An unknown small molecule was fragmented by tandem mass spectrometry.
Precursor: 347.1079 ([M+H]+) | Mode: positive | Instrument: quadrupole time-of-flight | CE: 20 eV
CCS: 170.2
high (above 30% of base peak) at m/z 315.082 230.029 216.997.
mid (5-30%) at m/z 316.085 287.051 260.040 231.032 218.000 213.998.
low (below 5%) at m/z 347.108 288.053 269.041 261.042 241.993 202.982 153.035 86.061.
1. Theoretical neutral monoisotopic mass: 346.0999
2. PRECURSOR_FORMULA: C14H20FN2O5S+
3. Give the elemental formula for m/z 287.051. C11H12FN2O4S+
4. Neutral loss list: CH4O (methanol) to 315.082
5. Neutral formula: C14H19FN2O5S
6. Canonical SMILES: C(=O)(OC)c1ccc(F)cc1S(=O)(=O)N(CC)CC(=O)NCC
